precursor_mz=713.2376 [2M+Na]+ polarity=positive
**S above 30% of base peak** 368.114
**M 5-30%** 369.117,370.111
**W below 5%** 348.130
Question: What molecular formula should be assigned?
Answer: C18H20ClN3O2
Question: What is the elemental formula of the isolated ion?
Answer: C36H40Cl2N6NaO4+
Question: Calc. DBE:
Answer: 10
Question: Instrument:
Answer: Bruker timsTOF Pro 2
Question: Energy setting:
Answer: stepped 20/40/60 eV
Question: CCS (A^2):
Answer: 250.8
